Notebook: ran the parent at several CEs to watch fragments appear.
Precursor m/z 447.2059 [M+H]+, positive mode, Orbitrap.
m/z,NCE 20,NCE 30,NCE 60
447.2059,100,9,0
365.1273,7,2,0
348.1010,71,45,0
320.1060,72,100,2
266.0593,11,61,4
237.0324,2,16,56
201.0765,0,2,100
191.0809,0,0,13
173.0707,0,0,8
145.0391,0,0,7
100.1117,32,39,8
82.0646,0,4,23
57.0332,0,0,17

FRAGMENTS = 348.1010 C16H18N3O4S+, 320.1060 C15H18N3O3S+, 266.0593 C11H12N3O3S+, 237.0324 C10H9N2O3S+, 100.1117 C6H14N+, 82.0646 C5H8N+, 57.0332 C3H5O+
FORMULA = C22H30N4O4S
SMILES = CCc1nc(-c2ccc(S(=O)(=O)N3CCC(C(=O)NC4CCCCC4)CC3)cc2)no1
NAME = N-CYCLOHEXYL-1-[4-(5-ETHYL-1,2,4-OXADIAZOL-3-YL)BENZENESULFONYL]PIPERIDINE-4-CARBOXAMIDE
